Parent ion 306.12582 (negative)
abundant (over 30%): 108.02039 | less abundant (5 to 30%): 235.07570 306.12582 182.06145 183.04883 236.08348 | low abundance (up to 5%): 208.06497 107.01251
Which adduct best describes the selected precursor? [M-H]-. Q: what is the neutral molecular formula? C18H17N3O2. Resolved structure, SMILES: O=C(Nc1cnn(C2CCOC2)c1)c1cccc2ccccc12. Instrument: Orbitrap ID-X. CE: NCE 45%.
